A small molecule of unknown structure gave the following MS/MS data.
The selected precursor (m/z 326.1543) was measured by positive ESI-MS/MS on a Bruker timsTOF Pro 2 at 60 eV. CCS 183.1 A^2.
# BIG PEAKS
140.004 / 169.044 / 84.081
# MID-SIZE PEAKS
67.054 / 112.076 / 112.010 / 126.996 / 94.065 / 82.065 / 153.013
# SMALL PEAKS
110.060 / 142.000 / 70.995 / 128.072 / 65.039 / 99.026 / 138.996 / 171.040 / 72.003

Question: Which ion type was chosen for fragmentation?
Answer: [M+H]+
Question: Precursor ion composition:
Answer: C15H24N3O3S+
Question: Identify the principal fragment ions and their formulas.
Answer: 169.044 C7H9N2OS+; 140.004 C5H4N2OS+; 126.996 C4H3N2OS+; 112.076 C6H10NO+; 112.010 C4H4N2S+; 94.065 C6H8N+; 84.081 C5H10N+; 67.054 C5H7+
Question: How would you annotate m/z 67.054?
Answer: C5H7+
Question: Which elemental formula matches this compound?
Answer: C15H23N3O3S
Question: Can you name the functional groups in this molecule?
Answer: ester; urea; piperidine; thiazole
Question: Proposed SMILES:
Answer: CCCc1csc(NC(=O)N2CCC(C(=O)OCC)CC2)n1
Question: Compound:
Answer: ethyl 1-[(4-propyl-1,3-thiazol-2-yl)carbamoyl]piperidine-4-carboxylate
